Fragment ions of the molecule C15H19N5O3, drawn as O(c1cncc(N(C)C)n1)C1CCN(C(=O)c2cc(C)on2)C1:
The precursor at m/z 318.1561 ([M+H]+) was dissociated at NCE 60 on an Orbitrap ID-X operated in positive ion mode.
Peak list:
Tall	128.0338 140.0815
Medium	43.0177 70.0648 85.0756 95.0600 96.0440 97.0631 110.0233 112.0865 122.0709
Short	68.0491 111.0550 125.0579 179.0817
